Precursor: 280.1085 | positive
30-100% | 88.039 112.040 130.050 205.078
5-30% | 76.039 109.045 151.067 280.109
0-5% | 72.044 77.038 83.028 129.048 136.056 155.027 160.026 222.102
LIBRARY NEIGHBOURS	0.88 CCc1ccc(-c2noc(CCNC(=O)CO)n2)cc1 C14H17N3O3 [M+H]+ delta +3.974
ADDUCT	[M+H]+
FORMULA	C13H14FN3O3
FRAGMENTS	205.078 C11H10FN2O+, 151.067 C8H8FN2+, 109.045 C7H6F+, 88.039 C3H6NO2+, 76.039 C2H6NO2+
SMILES	Cc1ccc(-c2noc(CCNC(=O)CO)n2)cc1F
INSTRUMENT	Bruker timsTOF Pro 2
COLLISION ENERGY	stepped 20/40/60 eV
CCS	162.6
